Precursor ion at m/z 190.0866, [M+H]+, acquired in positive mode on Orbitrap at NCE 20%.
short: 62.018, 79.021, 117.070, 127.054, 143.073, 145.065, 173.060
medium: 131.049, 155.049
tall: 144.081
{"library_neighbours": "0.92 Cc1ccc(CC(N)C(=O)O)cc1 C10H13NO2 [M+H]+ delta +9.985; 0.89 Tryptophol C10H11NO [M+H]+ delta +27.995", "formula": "C11H11NO2", "fragments": "155.049 C11H7O+, 145.065 C10H9O+, 144.081 C10H10N+, 131.049 C9H7O+, 127.054 C10H7+, 117.070 C9H9+", "smiles": "NC(Cc1ccc(C#C)cc1)C(=O)O"}
